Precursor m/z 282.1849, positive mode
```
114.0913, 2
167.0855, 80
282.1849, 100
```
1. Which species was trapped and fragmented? [M+H]+
2. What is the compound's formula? C19H23NO
3. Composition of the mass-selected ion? C19H24NO+
4. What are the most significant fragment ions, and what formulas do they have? 167.0855 C13H11+
5. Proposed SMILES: c1(C(OC2CCN(C)CC2)c2ccccc2)ccccc1
6. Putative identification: diphenylpyraline
7. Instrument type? Orbitrap ID-X
8. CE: NCE 20
